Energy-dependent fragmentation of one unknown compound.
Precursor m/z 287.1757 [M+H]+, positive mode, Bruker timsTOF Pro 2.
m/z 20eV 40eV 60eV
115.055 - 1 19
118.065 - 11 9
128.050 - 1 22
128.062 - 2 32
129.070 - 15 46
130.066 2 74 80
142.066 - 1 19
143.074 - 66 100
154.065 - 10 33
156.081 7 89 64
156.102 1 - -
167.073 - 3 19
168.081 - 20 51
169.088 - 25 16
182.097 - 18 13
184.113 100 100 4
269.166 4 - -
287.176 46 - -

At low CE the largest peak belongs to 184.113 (C13H14N+); by high CE, 143.074 (C10H9N+) is largest.
Elemental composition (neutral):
C17H22N2O2
Propose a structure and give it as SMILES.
O=C(O)CCCN1CCCCC1c1cc2ccccc2[nH]1
